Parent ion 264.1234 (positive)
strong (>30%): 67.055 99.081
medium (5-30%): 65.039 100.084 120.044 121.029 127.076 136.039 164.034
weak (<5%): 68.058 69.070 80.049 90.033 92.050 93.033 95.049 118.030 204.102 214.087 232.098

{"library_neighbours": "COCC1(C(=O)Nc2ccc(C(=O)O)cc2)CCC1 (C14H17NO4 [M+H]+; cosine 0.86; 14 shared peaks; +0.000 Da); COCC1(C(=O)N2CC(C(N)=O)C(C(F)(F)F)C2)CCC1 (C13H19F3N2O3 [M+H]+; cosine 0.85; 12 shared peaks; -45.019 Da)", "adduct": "[M+H]+", "formula": "C14H17NO4", "smiles": "COCC1(C(=O)Nc2cccc(C(=O)O)c2)CCC1", "name": "3-[1-(methoxymethyl)cyclobutaneamido]benzoic acid", "instrument": "Bruker timsTOF Pro 2", "collision_energy": "20/40/60 eV combined", "ccs": "163.5"}
